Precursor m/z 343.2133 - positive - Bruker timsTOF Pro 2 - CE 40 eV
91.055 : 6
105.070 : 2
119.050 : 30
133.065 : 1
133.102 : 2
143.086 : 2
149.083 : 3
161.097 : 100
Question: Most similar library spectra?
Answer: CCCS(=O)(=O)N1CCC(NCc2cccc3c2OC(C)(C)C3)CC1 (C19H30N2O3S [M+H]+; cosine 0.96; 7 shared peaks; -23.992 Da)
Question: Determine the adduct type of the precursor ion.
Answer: [M+H]+
Question: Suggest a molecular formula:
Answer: C19H26N4O2
Question: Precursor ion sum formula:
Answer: C19H27N4O2+
Question: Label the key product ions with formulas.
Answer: 161.097 C11H13O+, 119.050 C8H7O+, 91.055 C7H7+
Question: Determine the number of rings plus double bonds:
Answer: 9
Question: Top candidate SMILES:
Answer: COC1CC(c2nc(C)n[nH]2)N(Cc2cccc3c2OC(C)(C)C3)C1
